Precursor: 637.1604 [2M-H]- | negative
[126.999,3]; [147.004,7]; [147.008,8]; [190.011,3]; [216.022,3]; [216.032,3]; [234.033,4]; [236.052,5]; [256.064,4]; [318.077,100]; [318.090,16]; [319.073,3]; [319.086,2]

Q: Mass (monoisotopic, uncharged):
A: 319.0854
Q: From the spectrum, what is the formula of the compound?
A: C14H16F3NO2S
Q: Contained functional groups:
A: amide, phenol, thioether, benzene ring, aryl fluoride
Q: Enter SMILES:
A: CCSC1CCC(NC(=O)c2cc(F)c(F)c(O)c2F)C1
Q: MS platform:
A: Bruker timsTOF Pro 2
Q: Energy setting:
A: 60 eV
